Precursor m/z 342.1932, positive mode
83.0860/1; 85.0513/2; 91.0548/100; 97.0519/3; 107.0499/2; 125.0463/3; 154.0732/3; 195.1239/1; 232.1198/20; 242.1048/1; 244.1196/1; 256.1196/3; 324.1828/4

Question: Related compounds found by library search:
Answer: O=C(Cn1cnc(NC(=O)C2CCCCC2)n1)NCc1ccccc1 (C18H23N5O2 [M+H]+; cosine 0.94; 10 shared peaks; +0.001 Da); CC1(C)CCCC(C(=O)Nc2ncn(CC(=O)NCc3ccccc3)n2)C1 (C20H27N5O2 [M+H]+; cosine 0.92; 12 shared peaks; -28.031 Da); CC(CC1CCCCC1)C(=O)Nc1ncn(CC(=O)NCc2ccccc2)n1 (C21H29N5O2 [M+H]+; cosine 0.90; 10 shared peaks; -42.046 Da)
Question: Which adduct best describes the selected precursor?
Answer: [M+H]+
Question: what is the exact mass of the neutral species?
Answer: 341.1852
Question: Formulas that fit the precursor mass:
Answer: C18H23N5O2 (+2.2 ppm), C16H28N3O3P (-2.7 ppm), C12H25F2N5O4 (-4.5 ppm), C17H27NO6 (+6.1 ppm), C11H28FN7S2 (+8.1 ppm); 32 CHNOPSFCl formulas within 10 ppm
Question: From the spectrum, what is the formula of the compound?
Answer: C18H23N5O2
Question: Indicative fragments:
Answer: 91.0548 = benzyl/tropylium
Question: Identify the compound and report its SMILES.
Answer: O=C(Cn1cnc(NC(=O)CC2CCCC2)n1)NCc1ccccc1
Question: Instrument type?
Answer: Bruker timsTOF Pro 2
Question: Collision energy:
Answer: 40 eV
Question: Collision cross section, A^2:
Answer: 196.1
